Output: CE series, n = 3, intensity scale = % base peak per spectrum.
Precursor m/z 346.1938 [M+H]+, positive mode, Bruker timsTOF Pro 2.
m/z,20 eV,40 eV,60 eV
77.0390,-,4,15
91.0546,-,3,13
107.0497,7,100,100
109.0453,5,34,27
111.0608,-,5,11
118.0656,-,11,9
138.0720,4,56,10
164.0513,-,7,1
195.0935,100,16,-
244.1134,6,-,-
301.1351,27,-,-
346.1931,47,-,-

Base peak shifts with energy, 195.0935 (C10H12FN2O+) first, then 107.0497 (C7H7O+) at the top of the ramp.
fragments	301.1351 C17H18FN2O2+; 195.0935 C10H12FN2O+; 138.0720 C8H9FN+; 118.0656 C8H8N+; 111.0608 C7H8F+; 109.0453 C7H6F+; 107.0497 C7H7O+; 91.0546 C7H7+
formula	C19H24FN3O2
smiles	CN(C)Cc1ccc(CNC(=O)N(C)Cc2ccc(O)cc2)cc1F
